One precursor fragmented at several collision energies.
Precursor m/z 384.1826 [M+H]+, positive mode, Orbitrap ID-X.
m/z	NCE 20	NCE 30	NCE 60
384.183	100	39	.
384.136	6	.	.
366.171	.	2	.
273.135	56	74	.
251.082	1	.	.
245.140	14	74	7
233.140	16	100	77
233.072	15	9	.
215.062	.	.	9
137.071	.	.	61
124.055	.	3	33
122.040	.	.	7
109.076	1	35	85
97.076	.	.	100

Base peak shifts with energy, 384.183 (C20H23FN5O2+) first, then 97.076 (C5H9N2+) at the top of the ramp.
fragments	273.135 C14H17N4O2+; 245.140 C13H17N4O+; 233.140 C12H17N4O+; 137.071 C7H9N2O+; 124.055 C7H7FN+; 109.076 C6H9N2+; 97.076 C5H9N2+
formula	C20H22FN5O2
smiles	CCCc1cc(=O)n(CC(=O)Nc2cccc(F)c2)c(-n2nc(C)cc2C)n1
